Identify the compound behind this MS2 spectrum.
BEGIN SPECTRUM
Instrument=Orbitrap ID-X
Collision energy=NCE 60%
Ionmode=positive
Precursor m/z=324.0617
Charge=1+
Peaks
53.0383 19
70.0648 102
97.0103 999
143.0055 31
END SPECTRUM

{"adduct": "[M+H]+", "neutral_mass": "323.0547", "precursor_ion": "C16H16ClFNOS+", "fragments": "143.0055 C7H5ClF+, 97.0103 C5H5S+, 70.0648 C4H8N+", "formula": "C16H15ClFNOS", "rdbe": "9", "groups": "amide, benzene ring, thiophene, aryl fluoride, aryl chloride", "smiles": "O=C(Cc1c(F)cccc1Cl)N(Cc1ccsc1)C1CC1"}
